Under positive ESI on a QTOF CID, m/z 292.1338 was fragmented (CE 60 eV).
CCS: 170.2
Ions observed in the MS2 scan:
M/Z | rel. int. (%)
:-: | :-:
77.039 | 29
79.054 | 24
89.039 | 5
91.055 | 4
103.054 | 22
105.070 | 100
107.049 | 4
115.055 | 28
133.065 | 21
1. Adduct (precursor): [M+H]+
2. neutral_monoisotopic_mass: 291.1259
3. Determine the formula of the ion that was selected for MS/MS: C19H18NO2+
4. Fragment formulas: 115.055 C9H7+; 105.070 C8H9+; 103.054 C8H7+; 79.054 C6H7+; 77.039 C6H5+
5. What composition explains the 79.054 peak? C6H7+
6. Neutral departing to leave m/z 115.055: C10H11NO2
7. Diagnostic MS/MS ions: 91.055 = benzyl/tropylium; 77.039 = phenyl
8. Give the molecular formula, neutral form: C19H17NO2
9. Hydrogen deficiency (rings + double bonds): 12
10. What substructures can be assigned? amide; benzene ring; alkyne
11. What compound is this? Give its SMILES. c1ccc2c(c1)OCC(C(=O)NCC#Cc1ccccc1)C2
12. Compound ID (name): N-(3-phenylprop-2-yn-1-yl)-3,4-dihydro-2H-1-benzopyran-3-carboxamide
